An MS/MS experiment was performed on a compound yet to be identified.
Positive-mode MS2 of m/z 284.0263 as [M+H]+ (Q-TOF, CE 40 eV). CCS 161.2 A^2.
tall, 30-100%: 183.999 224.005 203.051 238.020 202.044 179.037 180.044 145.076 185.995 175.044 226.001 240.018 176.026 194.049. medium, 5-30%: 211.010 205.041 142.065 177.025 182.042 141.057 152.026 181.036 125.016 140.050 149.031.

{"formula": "C11H10ClN3O2S", "smiles": "Cc1ccc(-n2cnnc2SCC(=O)O)cc1Cl", "name": "2-{[4-(3-chloro-4-methylphenyl)-4H-1,2,4-triazol-3-yl]sulfanyl}acetic acid"}
